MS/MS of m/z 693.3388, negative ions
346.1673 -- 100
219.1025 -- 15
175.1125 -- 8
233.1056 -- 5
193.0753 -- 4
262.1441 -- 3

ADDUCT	[2M-H]-
NEUTRAL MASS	347.1733
FORMULA	C19H25NO5
FRAGMENTS	346.1673 C19H24NO5-, 219.1025 C13H15O3-, 175.1125 C12H15O-
SMILES	O=C(O)CC1CN(C(=O)C(OC2CCCC2)c2ccccc2)CCO1
INSTRUMENT	Bruker timsTOF Pro 2
COLLISION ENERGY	40 eV
CCS	259.1
